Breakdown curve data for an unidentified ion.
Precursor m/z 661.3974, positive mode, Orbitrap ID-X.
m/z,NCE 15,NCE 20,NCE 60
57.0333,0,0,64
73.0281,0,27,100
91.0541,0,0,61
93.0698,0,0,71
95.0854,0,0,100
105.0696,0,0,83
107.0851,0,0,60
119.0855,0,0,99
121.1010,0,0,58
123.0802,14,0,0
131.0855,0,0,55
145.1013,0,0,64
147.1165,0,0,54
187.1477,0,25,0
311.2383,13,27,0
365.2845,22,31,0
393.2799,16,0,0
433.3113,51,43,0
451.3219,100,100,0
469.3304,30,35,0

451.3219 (C30H43O3+) is most intense at low collision energy but is overtaken by 73.0281 (C3H5O2+) at high collision energy.
adduct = [M+H]+
formula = C37H56O10
smiles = CC(=O)OC1CC23CC24CCC(OC2OCC(O)C(O)C2O)C(C)(C)C4CCC3C2(C)CC3OC4(CC(C)C3C12C)OCC1(C)OC14
reported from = Actaea racemosa, Actaea cimicifuga, among others
